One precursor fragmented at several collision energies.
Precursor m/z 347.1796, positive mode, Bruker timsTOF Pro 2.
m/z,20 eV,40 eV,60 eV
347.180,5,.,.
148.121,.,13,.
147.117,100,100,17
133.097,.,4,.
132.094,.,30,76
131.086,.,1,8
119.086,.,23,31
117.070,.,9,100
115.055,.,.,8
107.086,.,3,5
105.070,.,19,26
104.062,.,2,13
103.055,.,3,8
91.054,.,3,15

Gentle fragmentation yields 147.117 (C11H15+) as the main ion, while stronger fragmentation makes 117.070 (C9H9+) the main ion.
ADDUCT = [M+H]+
FRAGMENTS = 147.117 C11H15+, 132.094 C10H12+, 119.086 C9H11+, 117.070 C9H9+, 105.070 C8H9+, 104.062 C8H8+, 91.054 C7H7+
FORMULA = C19H26N2O2S
SMILES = CC(NCc1ccc(C(C)(C)C)cc1)c1cccc(S(N)(=O)=O)c1
